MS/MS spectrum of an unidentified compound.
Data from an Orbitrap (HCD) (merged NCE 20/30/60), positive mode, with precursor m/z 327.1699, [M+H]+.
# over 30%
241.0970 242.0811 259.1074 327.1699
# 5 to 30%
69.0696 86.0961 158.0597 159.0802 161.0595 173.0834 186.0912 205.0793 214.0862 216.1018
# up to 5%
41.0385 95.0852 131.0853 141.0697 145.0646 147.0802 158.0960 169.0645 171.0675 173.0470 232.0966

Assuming [M+H]+, what neutral mass results? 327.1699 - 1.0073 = 326.1626 Da.
Note: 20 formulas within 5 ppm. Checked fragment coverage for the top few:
C9H20F2N8O3 -0.1 ppm, 98%
C19H22N2O3 -1.3 ppm, 98%
C10H24FN6O3P -1.6 ppm, 82%
C11H24ClFN6O2 -2.2 ppm, 68%
Fragment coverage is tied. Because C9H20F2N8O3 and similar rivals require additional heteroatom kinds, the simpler C19H22N2O3 is chosen (-1.3 ppm; RDBE 10).
Going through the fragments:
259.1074 C14H15N2O3+, loss of C5H8
242.0811 C14H12NO3+, loss of C5H11N
241.0970 C14H13N2O2+, loss of C5H10O
214.0862 C13H12NO2+, loss of C6H11NO
186.0912 C12H12NO+, loss of C7H11NO2
173.0834 C11H11NO+, loss of C8H12NO2
158.0597 C10H8NO+, loss of C9H15NO2
Identified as CC1Cc2cc(-c3cc(CC(=O)NC4CCCC4)no3)ccc2O1 (molecular formula C19H22N2O3).
